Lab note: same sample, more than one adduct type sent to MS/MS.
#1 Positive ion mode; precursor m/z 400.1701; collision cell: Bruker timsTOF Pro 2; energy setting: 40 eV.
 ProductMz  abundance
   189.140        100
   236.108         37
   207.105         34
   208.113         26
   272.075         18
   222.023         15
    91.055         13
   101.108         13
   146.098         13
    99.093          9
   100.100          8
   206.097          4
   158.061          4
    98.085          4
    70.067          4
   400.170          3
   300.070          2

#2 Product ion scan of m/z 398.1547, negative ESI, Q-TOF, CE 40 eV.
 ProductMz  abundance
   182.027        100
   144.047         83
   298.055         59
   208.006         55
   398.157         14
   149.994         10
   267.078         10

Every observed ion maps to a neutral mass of 399.1628 from 400.1701 as [M+H]+, 399.1620 from 398.1547 as [M-H]-.
Formula	C21H25N3O3S
Fragments	from the [M-H]- precursor, 298.055 C16H12NO3S-; 208.006 C9H6NO3S-; 182.027 C8H8NO2S-; 144.047 C9H6NO-
Smiles	CN1CCN(C(C(=O)Nc2ccc3c(c2)S(=O)(=O)CC3)c2ccccc2)CC1
